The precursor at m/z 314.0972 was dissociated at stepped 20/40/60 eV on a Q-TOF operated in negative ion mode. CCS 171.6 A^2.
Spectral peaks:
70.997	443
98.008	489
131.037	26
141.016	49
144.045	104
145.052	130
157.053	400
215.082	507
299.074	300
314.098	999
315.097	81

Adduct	[M-H]-
Neutral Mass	315.1041
Precursor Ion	C16H16N3O2S-
Fragments	215.082 C12H11N2O2-; 157.053 C10H7NO-; 98.008 C4H4NS-
Formula	C16H17N3O2S
Rdbe	10
Groups	amide, methoxy, benzene ring, indole, thiazole
Smiles	COc1cccc2[nH]cc(CCNC(=O)c3scnc3C)c12
